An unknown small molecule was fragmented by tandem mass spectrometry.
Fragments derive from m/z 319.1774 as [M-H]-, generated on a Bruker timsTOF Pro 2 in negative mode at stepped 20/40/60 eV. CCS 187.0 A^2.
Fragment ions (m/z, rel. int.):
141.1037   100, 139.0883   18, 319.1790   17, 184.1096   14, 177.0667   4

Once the [M-H]- adduct is accounted for, M = 319.1774 + 1.0073 = 320.1847 Da.
My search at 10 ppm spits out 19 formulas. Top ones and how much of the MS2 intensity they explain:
C16H24N4O3 -0.5 ppm, 100%
C11H25ClN8O +2.2 ppm, 100%
C12H20N10O +7.9 ppm, 100%
In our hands C16H24N4O3 and C12H20N10O covered the product ions equally; we went with C16H24N4O3 (-0.5 ppm, RDBE 7).
Peak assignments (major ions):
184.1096 C8H14N3O2-, loss of C8H9NO
177.0667 C9H9N2O2-, loss of C7H14N2O
141.1037 C7H13N2O-, loss of C9H10N2O2
139.0883 C7H11N2O-, loss of C9H12N2O2
Cleavage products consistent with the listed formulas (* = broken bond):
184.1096 *NC(=O)N1CCCC(NC(C)=O)C1
177.0667 *C(=O)NCc1c(C)cc(C)[nH]c1=O
141.1037 *N1CCCC(NC(C)=O)C1
139.0883 *N1CCCC(NC(C)=O)C1
Solution: N-[(4,6-dimethyl-2-oxo-1,2-dihydropyridin-3-yl)methyl]-3-acetamidopiperidine-1-carboxamide (C16H24N4O3), SMILES CC(=O)NC1CCCN(C(=O)NCc2c(C)cc(C)[nH]c2=O)C1.
